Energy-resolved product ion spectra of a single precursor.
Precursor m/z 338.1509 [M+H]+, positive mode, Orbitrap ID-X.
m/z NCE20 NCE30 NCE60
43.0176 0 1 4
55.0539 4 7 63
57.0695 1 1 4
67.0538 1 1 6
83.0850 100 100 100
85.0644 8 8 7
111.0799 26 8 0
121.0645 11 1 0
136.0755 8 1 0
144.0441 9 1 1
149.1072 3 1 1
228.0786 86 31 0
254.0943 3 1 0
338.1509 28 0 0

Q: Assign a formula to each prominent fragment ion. 228.0786 C11H15ClNO2+; 111.0799 C7H11O+; 83.0850 C6H11+; 55.0539 C4H7+. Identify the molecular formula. C18H24ClNO3. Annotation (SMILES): O=C(Nc1cc(Cl)ccc1OCC1CCCO1)C1CCCCC1.
